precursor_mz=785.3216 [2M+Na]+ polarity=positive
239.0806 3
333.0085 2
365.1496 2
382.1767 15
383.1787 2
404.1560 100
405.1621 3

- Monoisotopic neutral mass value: 381.1664
- Formula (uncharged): C19H22F3N3O2
- Which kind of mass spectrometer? Bruker timsTOF Pro 2
- Which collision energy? 20/40/60 eV combined
- CCS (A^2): 258.7
